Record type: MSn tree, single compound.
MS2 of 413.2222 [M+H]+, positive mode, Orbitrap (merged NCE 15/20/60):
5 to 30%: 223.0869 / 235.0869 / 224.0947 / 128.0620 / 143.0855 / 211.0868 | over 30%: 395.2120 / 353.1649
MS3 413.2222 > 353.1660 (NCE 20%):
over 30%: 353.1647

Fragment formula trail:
C27H29N2O2+ -(C3H8O)-> C24H21N2O+
Q: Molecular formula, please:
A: C27H28N2O2
Q: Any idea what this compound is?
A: (E)-LHF-535
Q: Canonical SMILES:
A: CC(C)Oc1ccc(-n2cnc3cc(C=Cc4ccc(C(C)(C)O)cc4)ccc32)cc1
